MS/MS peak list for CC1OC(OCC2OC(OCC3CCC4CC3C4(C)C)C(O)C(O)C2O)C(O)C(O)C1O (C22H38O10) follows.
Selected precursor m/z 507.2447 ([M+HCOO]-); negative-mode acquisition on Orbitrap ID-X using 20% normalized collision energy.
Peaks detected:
44.998 (14, CHO2-), 315.180 (19, C16H27O6-), 461.238 (100, C22H37O10-), 507.244 (15)
